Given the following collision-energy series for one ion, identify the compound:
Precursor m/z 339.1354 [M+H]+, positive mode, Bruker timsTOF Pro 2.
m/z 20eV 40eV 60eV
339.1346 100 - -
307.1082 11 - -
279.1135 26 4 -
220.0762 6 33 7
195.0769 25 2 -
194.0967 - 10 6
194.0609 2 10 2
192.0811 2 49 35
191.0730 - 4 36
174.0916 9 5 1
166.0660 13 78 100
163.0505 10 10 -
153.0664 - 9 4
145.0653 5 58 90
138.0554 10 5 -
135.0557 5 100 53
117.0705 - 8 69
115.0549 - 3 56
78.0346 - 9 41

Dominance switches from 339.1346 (C19H19N2O4+) to 166.0660 (C12H8N+) across the collision energy range.
Determine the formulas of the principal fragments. 307.1082 C18H15N2O3+, 279.1135 C17H15N2O2+, 195.0769 C9H11N2O3+, 166.0660 C12H8N+, 163.0505 C8H7N2O2+, 145.0653 C10H9O+, 138.0554 C7H8NO2+, 135.0557 C7H7N2O+
Formula: C19H18N2O4
In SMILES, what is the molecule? COC(=O)c1cc(C(=O)N(C)C(C)c2cc3ccccc3o2)ccn1
